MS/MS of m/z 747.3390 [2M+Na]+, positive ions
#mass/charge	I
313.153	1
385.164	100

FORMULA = C21H22N4O2
FRAGMENTS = 385.164 C21H22N4NaO2+
INSTRUMENT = Bruker timsTOF Pro 2
COLLISION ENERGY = 40 eV
CCS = 274.9
